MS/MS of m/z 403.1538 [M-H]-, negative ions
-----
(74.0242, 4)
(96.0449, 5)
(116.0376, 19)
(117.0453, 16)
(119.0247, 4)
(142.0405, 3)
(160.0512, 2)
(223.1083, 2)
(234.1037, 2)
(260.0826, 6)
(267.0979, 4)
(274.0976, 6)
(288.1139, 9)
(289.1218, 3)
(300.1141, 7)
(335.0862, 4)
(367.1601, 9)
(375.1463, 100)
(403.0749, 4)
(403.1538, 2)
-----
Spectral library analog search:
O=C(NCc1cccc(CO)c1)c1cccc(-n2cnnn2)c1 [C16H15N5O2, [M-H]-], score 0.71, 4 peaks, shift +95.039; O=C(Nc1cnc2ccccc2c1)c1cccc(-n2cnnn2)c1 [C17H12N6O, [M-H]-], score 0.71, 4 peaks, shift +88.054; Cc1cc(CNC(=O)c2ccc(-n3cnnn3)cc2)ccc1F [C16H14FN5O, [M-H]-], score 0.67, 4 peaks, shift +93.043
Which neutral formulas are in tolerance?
C20H28Cl2F2N2 (+3.3 ppm), C21H20F4N4 (-3.3 ppm), C21H20N6O3 (+3.4 ppm); 71 CHNOPSFCl formulas within 5 ppm
Deduce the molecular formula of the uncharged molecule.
C21H20N6O3
Q: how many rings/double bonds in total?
15
Structure, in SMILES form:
O=C1COCC(CC2CN(C(=O)c3cccc(-n4cnnn4)c3)c3ccccc32)N1
Instrument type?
Orbitrap ID-X
CE:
stepped or merged NCE 20/30/60
